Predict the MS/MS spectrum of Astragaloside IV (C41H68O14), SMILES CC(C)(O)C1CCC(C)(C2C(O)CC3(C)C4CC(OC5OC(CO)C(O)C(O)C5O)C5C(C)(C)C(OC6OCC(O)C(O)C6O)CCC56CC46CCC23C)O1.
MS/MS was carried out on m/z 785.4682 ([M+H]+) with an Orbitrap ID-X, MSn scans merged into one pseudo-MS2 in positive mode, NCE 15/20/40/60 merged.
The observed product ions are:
41.0386, 4 [C3H5+];
43.0178, 46 [C2H3O+];
43.0542, 3 [C3H7+];
55.0541, 7 [C4H7+];
57.0697, 10 [C4H9+];
67.0540, 4 [C5H7+];
71.0489, 31 [C4H7O+];
73.0645, 4 [C4H9O+];
83.0853, 3 [C6H11+];
85.0646, 15 [C5H9O+];
97.1009, 5 [C7H13+];
107.0852, 14 [C8H11+];
109.1008, 3 [C8H13+];
123.1164, 3 [C9H15+];
125.0957, 13 [C8H13O+];
141.1269, 6 [C9H17O+];
143.1060, 100 [C8H15O2+];
419.3306, 7 [C30H43O+];
437.3410, 14 [C30H45O2+];
455.3515, 11 [C30H47O3+]
